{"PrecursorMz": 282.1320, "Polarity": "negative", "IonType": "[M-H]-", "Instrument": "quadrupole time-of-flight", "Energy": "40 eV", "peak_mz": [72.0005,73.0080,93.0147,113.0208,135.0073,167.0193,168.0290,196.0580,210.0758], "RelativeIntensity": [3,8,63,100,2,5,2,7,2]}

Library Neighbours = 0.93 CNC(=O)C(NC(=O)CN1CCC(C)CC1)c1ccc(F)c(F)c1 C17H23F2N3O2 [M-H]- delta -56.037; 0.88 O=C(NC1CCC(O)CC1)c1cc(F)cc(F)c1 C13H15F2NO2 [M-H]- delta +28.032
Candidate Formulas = C8H19F2N7S (+0.7 ppm), C15H19F2NO2 (+3.1 ppm), C9H21N3O7 (+4.7 ppm), C10H22FN3O3S (+9.5 ppm); 19 CHNOPSFCl formulas within 10 ppm
Formula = C15H19F2NO2
Name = 3,5-difluoro-N-(3-methoxy-2,2,4-trimethylcyclobutyl)benzamide
Smiles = COC1C(C)C(NC(=O)c2cc(F)cc(F)c2)C1(C)C
